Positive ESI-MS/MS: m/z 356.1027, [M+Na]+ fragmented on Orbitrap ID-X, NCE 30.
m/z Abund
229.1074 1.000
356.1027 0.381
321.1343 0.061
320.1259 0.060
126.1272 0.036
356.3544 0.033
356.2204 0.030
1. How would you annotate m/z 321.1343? C18H20NNaO3+
2. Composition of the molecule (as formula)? C18H20ClNO3
3. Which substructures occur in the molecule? amide; benzene ring; piperidine; furan; aryl chloride
4. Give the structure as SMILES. c1cccc(OCc2ccc(C(=O)N3CCCC(C)C3)o2)c1Cl
